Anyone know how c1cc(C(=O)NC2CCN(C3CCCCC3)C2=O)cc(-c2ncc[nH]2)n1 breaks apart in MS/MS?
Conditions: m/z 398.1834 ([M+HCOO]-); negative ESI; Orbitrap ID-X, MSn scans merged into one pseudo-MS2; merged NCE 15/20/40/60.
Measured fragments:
40.0191[3] (C2H2N-),44.9978[50],144.0566[100] (C8H6N3-),207.1138[4] (C11H15N2O2-),352.1776[100] (C19H22N5O2-)
